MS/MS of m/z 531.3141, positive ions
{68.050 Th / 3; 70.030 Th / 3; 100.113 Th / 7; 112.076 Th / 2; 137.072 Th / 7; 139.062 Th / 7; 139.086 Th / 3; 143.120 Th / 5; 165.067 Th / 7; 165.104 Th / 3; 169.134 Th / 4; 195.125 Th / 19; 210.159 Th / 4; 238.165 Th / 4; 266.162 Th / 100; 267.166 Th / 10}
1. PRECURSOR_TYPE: [2M+H]+
2. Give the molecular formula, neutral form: C12H19N5O2
3. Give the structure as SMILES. [nH]1cc(C(=O)N2CCN(CC(C)C)C(=O)C2C)nn1
4. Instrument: Bruker timsTOF Pro 2
5. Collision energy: 20/40/60 eV combined
6. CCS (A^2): 227.2
